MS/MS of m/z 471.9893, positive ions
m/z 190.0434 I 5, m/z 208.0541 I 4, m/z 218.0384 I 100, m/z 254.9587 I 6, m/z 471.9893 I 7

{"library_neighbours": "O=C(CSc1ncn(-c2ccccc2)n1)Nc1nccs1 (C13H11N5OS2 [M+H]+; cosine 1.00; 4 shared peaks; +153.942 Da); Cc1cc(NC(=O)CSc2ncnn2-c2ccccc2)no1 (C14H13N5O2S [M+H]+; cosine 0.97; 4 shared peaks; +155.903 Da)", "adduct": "[M+H]+", "formula": "C19H14BrN5OS2", "smiles": "O=C(CSc1ncn(-c2ccccc2)n1)Nc1nc(-c2ccc(Br)cc2)cs1", "name": "N-[4-(4-bromophenyl)-1,3-thiazol-2-yl]-2-[(1-phenyl-1H-1,2,4-triazol-3-yl)sulfanyl]acetamide", "instrument": "Orbitrap ID-X", "collision_energy": "20% (normalized)"}
